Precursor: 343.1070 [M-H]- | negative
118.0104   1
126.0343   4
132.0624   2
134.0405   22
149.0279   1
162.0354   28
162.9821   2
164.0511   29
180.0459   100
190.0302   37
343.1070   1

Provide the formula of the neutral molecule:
C16H16F4N2O2
Which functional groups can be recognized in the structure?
amide, lactam, benzene ring, piperidine, trifluoromethyl, aryl fluoride
Deduced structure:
O=C1Nc2ccc(F)cc2C1CC(=O)N1CCCC(C(F)(F)F)C1
MS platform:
Orbitrap ID-X
Energy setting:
45% (normalized)
